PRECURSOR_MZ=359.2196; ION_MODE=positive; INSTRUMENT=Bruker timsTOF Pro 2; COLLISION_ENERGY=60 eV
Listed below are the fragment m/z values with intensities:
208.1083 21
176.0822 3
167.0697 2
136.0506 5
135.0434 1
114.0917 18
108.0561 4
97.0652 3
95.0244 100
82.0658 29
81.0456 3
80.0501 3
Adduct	[M+H]+
Formula	C18H26N6O2
Smiles	COC1CC(Cn2ccc(N)n2)N(C(=O)c2ccnn2C2CCCC2)C1
Name	1-{[(2S,4S)-1-(1-cyclopentyl-1H-pyrazole-5-carbonyl)-4-methoxypyrrolidin-2-yl]methyl}-1H-pyrazol-3-amine
